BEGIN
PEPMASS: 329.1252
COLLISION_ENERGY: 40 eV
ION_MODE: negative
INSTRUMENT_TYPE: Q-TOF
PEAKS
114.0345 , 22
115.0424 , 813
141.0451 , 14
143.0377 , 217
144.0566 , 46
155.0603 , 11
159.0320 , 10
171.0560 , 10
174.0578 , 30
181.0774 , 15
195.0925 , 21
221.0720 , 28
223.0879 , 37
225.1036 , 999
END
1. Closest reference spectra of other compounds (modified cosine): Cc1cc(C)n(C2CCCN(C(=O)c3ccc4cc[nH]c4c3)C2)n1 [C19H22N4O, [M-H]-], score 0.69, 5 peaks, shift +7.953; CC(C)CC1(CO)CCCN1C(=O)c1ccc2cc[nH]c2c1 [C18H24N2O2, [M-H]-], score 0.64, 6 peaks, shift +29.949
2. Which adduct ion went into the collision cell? [M-H]-
3. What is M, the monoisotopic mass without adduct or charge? 330.1328
4. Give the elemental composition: C16H18N4O4
5. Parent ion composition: C16H17N4O4-
6. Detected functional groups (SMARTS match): carboxylic acid; amide; methoxy; benzene ring; pyrrolidine
7. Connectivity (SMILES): COCC1(C(=O)O)CCCN1C(=O)c1ccc(-n2ccnn2)cc1
